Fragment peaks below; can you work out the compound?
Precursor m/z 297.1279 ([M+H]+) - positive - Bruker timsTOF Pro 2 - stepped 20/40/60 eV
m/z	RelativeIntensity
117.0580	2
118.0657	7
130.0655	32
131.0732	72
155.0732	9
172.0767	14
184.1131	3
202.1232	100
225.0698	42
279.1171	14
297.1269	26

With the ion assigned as [M+H]+, the free molecule has mass 297.1279 - 1.0073 = 296.1206.
Taking C14H20N2O3S from the 35 candidates at 10 ppm (+3.9 ppm error, RDBE 6).
Taking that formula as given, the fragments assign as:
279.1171 C14H19N2O2S+, loss of water (H2O)
225.0698 C10H13N2O2S+, loss of C4H8O
202.1232 C13H16NO+, loss of CH5NO2S
172.0767 C11H10NO+, loss of C3H11NO2S
131.0732 C9H9N+, loss of C5H12NO3S
130.0655 C9H8N+, loss of C5H13NO3S
118.0657 C8H8N+, loss of C6H13NO3S
Structural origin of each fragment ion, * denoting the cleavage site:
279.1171 *CCC(C*)CN1CCc2ccc(S(=O)(=O)NC)cc21
225.0698 *CN1CCc2ccc(S(=O)(=O)NC)cc21
202.1232 *c1ccc2c(c1)N(CC1CCOC1)CC2
131.0732 *CN1CCc2ccc(*)cc21
Assigned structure CNS(=O)(=O)c1ccc2c(c1)N(CC1CCOC1)CC2; molecular formula C14H20N2O3S.
